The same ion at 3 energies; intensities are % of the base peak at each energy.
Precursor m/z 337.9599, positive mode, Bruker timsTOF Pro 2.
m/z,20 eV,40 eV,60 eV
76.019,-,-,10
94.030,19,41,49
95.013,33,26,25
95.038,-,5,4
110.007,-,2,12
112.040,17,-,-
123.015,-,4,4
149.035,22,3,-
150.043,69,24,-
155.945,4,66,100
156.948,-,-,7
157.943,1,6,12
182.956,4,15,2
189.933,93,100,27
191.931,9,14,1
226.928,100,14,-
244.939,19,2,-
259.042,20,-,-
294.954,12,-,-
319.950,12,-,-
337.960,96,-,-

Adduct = [M+H]+
Formula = C12H8BrN3O2S
Smiles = Brc1cccnc1SCc1noc(-c2ccco2)n1
